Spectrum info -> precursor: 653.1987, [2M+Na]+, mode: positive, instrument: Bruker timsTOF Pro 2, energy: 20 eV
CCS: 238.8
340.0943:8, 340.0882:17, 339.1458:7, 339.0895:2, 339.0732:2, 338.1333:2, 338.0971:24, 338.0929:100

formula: C15H19ClFNO3
